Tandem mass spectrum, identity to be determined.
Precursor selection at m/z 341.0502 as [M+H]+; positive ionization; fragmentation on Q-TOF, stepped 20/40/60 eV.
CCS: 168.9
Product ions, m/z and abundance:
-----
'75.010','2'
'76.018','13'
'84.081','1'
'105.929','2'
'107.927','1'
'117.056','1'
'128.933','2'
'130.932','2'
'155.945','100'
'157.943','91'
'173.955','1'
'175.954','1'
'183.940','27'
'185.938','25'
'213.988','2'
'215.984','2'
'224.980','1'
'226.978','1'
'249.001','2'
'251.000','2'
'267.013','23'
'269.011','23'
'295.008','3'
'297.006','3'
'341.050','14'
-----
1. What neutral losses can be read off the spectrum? C2H6O (ethanol) to 295.008, C3H6O2 (C3H6O2 (methyl acetate or propionic acid)) to 267.013
2. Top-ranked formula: C14H17BrN2O3
3. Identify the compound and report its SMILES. CCOC(=O)C(C)N(C(=O)c1ccc(Br)cn1)C1CC1
